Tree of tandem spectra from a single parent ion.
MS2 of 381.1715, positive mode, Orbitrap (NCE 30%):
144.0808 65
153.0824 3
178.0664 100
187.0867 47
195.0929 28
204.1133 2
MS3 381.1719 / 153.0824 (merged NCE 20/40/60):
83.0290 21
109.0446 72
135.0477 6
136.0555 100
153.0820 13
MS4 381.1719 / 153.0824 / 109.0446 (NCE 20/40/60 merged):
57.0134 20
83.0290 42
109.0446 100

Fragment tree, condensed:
C21H22FN4O2+, minus C13H12N2O2 gives C8H10FN2+, minus CH4N2 gives C7H6F+
- Ion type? [M+H]+
- Give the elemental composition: C21H21FN4O2
- Tentative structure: O=C(NCCc1c[nH]c2ccccc12)NC1CC(=O)N(c2ccc(F)cc2)C1
